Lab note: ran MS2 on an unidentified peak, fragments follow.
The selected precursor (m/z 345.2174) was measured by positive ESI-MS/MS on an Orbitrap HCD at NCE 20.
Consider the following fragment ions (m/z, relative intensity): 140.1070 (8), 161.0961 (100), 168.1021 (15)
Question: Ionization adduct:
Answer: [M+H]+
Question: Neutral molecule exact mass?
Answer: 344.2100
Question: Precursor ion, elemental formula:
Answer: C20H29N2O3+
Question: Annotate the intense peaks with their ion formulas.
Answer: 168.1021 C9H14NO2+, 161.0961 C11H13O+, 140.1070 C8H14NO+
Question: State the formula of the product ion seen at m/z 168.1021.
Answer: C9H14NO2+
Question: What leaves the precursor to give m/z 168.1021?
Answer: C11H15NO
Question: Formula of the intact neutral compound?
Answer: C20H28N2O3
Question: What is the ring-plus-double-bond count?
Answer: 8
Question: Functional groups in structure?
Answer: amide; benzene ring
Question: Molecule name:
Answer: 1-acetamido-N-(8-ethyl-3,4-dihydro-2H-1-benzopyran-4-yl)cyclohexane-1-carboxamide
Question: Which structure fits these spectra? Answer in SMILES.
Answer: CCc1cccc2c1OCCC2NC(=O)C1(NC(C)=O)CCCCC1
